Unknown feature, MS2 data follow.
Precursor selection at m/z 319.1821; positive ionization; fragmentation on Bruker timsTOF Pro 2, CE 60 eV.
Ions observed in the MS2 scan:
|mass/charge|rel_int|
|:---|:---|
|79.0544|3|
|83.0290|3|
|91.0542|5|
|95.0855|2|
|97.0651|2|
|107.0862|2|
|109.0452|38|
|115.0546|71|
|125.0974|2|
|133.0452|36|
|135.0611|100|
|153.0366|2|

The [M+H]+ assignment implies a neutral mass of 319.1821 - 1.0073 = 318.1748 Da.
Of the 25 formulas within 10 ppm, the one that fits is C18H23FN2O2 (+1.5 ppm, RDBE 8).
Candidate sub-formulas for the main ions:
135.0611 C9H8F+, loss of C9H16N2O2
133.0452 C9H6F+, loss of C9H18N2O2
115.0546 C9H7+, loss of C9H17FN2O2
109.0452 C7H6F+, loss of C11H18N2O2; fluorobenzyl
91.0542 C7H7+, loss of C11H17FN2O2; benzyl/tropylium
Parts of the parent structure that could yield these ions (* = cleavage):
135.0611 *C1CCc2cc(F)ccc21
133.0452 *C1CCc2cc(F)ccc21
115.0546 *c1ccc2c(c1)CCC2*
109.0452 *Cc1cc(F)ccc1*
So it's CC1(C)C(NC(=O)NC2CCc3cc(F)ccc32)C2CCOC21, which fits C18H23FN2O2.
Stereochemistry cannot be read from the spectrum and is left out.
